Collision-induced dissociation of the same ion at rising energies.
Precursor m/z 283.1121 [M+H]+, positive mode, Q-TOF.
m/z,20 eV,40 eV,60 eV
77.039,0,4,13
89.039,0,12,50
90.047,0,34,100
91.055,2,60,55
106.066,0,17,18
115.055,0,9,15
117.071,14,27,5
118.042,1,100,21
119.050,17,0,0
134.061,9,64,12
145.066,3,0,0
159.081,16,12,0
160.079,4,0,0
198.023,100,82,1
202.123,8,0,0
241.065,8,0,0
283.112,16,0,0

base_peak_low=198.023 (C8H8NO3S+); base_peak_high=90.047 (C7H6+)
State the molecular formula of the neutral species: C13H18N2O3S. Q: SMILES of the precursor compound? C=CCC(C)NC(=O)c1cccc(CS(N)(=O)=O)c1. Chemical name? N-(pent-4-en-2-yl)-3-(sulfamoylmethyl)benzamide.
